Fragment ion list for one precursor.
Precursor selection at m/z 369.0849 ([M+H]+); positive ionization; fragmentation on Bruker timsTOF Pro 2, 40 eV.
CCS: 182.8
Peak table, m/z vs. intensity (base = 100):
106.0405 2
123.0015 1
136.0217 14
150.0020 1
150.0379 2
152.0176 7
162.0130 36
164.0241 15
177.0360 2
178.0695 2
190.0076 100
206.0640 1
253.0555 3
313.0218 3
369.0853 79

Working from [M+H]+: M = 369.0849 - 1.0073 = 368.0776 Da.
formula_candidates=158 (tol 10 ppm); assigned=C18H16N4OS2; error=+2.9 ppm; rdbe=13
Main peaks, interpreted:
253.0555 C13H9N4S+, loss of C5H8OS
190.0076 C8H4N3OS+, loss of C10H13NS
162.0130 C7H4N3S+, loss of C11H13NOS
152.0176 C7H6NOS+, loss of C11H11N3S
136.0217 C7H6NS+, loss of C11H11N3OS
Formula C18H16N4OS2 - structure CC1CSc2ccccc2N(C(=O)c2cnc(-c3ncccn3)s2)C1.
The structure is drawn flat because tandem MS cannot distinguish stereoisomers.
